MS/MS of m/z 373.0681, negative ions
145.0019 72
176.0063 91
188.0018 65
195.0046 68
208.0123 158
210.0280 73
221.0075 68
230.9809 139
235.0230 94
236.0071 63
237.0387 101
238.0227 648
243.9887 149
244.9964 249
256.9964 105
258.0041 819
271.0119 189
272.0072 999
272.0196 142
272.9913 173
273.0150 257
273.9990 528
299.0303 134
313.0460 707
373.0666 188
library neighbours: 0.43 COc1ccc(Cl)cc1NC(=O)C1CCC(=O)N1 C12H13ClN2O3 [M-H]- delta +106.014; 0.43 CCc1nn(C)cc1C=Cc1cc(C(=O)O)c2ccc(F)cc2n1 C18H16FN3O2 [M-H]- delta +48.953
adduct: [M-H]-
candidate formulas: C12H18Cl2F6N2 (+0.7 ppm), C15H14ClF3N4O2 (-1.0 ppm), C11H12F6N6S (+1.4 ppm), C8H11ClF4N10O (+3.2 ppm); 82 CHNOPSFCl formulas within 5 ppm
formula: C15H14ClF3N4O2
precursor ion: C15H13ClF3N4O2-
smiles: c1(C)[nH]c2c(N3CCOC(CO)C3)c(C#N)c(C(F)(F)F)nc2c1Cl
instrument: Orbitrap ID-X, MSn scans merged into one pseudo-MS2
collision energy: merged NCE 20/40/45/60
